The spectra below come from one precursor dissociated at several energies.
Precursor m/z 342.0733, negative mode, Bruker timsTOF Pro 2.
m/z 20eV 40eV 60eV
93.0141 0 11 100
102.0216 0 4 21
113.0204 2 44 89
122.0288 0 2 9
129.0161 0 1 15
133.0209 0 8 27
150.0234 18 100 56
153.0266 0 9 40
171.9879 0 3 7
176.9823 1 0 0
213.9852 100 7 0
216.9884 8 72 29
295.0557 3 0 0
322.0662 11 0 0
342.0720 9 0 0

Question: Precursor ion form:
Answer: [M-H]-
Question: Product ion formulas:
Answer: 322.0662 C14H13FN3O3S-; 113.0204 C6H3F2-; 93.0141 C6H2F-
Question: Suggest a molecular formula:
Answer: C14H15F2N3O3S
Question: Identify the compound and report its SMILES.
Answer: O=S(=O)(Nc1nnc(CC2CCCC2)o1)c1c(F)cccc1F
